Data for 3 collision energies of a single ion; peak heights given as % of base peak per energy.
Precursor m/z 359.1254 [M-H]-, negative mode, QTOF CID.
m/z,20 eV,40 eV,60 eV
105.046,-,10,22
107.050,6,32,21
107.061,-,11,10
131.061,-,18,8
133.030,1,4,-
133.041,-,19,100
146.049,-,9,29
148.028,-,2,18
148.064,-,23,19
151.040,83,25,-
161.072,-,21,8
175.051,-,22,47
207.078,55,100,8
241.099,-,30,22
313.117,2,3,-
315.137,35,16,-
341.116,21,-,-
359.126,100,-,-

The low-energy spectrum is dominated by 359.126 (C18H19N2O6-), the high-energy spectrum by 133.041 (C7H5N2O-).
1. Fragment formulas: 341.116 C18H17N2O5-; 315.137 C17H19N2O4-; 241.099 C14H13N2O2-; 207.078 C10H11N2O3-; 175.051 C9H7N2O2-; 161.072 C9H9N2O-; 151.040 C8H7O3-; 148.064 C8H8N2O-
2. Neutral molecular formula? C18H20N2O6
3. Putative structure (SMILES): COc1cc(NC(=O)C2CC=CCC2C(=O)O)ccc1N1CCOC1=O
